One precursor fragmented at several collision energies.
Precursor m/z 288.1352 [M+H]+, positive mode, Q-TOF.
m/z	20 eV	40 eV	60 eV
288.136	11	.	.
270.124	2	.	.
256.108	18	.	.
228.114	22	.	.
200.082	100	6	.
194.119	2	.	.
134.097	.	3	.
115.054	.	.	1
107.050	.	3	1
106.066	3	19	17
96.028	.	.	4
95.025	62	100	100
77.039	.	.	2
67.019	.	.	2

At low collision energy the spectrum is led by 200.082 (C11H10N3O+); at high energy, 95.025 (C4H3N2O+) takes over.
1. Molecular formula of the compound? C15H17N3O3
2. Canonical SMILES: COC(=O)C(C)Cc1ccc(NC(=O)c2cc[nH]n2)cc1
